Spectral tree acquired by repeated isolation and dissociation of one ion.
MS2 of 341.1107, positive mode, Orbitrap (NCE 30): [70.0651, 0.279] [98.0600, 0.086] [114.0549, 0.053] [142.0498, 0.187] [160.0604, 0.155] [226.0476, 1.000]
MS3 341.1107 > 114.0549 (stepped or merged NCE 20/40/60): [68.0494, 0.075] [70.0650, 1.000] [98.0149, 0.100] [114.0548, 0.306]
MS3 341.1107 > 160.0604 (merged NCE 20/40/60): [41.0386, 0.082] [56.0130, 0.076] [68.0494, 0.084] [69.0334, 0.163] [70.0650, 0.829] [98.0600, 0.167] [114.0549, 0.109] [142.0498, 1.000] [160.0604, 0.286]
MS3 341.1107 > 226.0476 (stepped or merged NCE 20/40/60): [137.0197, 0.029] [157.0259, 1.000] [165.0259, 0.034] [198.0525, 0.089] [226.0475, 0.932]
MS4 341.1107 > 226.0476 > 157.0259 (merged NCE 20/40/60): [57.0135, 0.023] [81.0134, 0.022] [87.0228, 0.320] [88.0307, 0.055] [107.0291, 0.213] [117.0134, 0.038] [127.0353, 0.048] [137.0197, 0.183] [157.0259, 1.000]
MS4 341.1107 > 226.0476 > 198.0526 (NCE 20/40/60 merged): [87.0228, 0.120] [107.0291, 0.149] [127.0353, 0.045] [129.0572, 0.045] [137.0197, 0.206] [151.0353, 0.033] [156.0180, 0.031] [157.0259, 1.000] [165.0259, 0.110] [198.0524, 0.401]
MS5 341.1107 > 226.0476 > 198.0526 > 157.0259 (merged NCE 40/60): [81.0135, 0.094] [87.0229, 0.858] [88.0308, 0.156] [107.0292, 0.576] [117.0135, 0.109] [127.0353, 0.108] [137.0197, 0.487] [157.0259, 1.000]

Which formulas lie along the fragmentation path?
C16H16F3N2O3+ -(C11H8F3NO)-> C5H8NO2+
C16H16F3N2O3+ -(C5H9NO2)-> C11H7F3NO+ -(CO)-> C10H7F3N+ -(C2H3N)-> C8H4F3+
adduct: [M+H]+
formula: C16H15F3N2O3
smiles: Cn1c(C(=O)N2CCC(C(=O)O)C2)cc2cc(C(F)(F)F)ccc21
